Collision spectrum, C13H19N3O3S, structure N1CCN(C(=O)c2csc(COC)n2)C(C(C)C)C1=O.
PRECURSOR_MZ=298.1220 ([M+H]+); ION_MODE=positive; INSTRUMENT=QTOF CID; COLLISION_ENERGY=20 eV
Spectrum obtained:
|mz|int|Annotation|
|:---|:---|:---|
|298.122|19|C13H20N3O3S+|
|270.127|89|C12H20N3O2S+|
|266.095|3|C12H16N3O2S+|
|252.115|2|C12H18N3OS+|
|238.101|2|C11H16N3OS+|
|201.050|6|C11H9N2S+|
|199.054|100|C8H11N2O2S+|
|198.069|3|C8H12N3OS+|
|169.043|2|C7H9N2OS+|
|167.027|8|C7H7N2OS+|
|156.011|10|C6H6NO2S+|
